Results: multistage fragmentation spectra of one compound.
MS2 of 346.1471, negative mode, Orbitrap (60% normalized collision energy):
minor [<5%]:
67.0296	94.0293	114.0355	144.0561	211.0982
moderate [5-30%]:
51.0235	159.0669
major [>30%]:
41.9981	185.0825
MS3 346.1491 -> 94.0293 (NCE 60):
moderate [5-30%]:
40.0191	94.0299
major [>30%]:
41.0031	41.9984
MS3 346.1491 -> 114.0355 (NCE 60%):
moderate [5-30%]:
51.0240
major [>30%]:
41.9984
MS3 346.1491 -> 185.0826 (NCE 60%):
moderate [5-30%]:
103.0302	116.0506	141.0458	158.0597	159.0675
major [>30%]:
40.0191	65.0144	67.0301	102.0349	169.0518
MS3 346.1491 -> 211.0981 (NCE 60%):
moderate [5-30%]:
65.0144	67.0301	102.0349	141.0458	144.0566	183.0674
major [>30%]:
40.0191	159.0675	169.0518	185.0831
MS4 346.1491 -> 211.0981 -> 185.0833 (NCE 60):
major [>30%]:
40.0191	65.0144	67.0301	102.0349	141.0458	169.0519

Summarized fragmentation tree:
C17H18F2N5O- -(C12H14F2N4)-> C5H4NO-
C17H18F2N5O- -(C7H9F2NO)-> C10H9N4-
C17H18F2N5O- -(C5H7F2NO)-> C12H11N4- -(C2H2)-> C10H9N4-
ADDUCT: [M-H]-
FORMULA: C17H19F2N5O
SMILES: O=C(N1CCN(c2cc(-c3cccnc3)[nH]n2)CC1)C(F)(F)CC=C
NAME: 2,2-difluoro-1-{4-[3-(pyridin-3-yl)-1H-pyrazol-5-yl]piperazin-1-yl}pent-4-en-1-one
